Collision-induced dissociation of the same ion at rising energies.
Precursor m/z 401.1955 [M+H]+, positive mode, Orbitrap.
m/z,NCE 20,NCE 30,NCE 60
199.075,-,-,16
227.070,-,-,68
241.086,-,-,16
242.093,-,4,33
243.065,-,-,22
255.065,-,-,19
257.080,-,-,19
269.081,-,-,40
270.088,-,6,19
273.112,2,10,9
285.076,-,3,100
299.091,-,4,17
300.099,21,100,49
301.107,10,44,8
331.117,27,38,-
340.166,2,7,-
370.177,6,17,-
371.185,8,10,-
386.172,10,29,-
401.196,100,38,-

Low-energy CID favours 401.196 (C23H29O6+), whereas high-energy CID favours 285.076 (C16H13O5+).
1. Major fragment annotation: 386.172 C22H26O6+; 370.177 C22H26O5+; 331.117 C18H19O6+; 301.107 C17H17O5+; 300.099 C17H16O5+; 299.091 C17H15O5+; 285.076 C16H13O5+; 273.112 C16H17O4+
2. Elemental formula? C23H28O6
3. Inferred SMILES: COc1cc2c(c(OC)c1OC)-c1c(cc3c(c1OC)OCO3)CC(C)C(C)C2
4. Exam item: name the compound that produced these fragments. Schisandrin B
5. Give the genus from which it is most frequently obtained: Schisandra
